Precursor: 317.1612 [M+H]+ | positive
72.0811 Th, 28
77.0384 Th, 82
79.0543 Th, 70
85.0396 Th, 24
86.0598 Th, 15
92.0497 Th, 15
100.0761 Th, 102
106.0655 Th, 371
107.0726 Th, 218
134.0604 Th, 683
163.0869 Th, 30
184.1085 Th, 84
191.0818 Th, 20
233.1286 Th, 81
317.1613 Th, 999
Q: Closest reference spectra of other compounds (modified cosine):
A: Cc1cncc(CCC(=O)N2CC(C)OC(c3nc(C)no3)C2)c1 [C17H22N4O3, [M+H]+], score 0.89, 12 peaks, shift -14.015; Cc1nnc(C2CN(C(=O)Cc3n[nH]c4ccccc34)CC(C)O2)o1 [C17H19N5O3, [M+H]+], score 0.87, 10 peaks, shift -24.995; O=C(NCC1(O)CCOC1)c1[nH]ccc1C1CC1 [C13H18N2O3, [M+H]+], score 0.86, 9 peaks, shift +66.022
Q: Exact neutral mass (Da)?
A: 316.1535
Q: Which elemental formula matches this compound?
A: C16H20N4O3
Q: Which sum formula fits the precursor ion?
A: C16H21N4O3+
Q: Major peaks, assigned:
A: 184.1085 C8H14N3O2+, 134.0604 C8H8NO+, 107.0726 C7H9N+, 106.0655 C7H8N+, 100.0761 C5H10NO+
Q: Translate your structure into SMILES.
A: Cc1ccc(CC(=O)N2CC(C)OC(c3nnc(C)o3)C2)cn1
Q: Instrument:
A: Bruker timsTOF Pro 2
Q: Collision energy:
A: stepped 20/40/60 eV
Q: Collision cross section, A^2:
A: 170.0
